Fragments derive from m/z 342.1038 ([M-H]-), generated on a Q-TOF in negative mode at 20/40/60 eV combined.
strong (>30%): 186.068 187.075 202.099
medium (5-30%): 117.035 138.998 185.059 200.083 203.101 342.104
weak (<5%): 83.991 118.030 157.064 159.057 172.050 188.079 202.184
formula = C16H17N5O2S
smiles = c1(CNC(=O)Nc2cc(-c3cccc(OC)c3)nn2C)nccs1
